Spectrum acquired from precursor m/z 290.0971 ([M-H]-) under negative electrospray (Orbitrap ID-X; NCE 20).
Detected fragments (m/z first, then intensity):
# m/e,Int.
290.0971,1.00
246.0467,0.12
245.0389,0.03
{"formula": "C14H17N3O2S", "smiles": "CN(C)S(=O)(=O)c1ccc(NCc2ccccc2)nc1"}
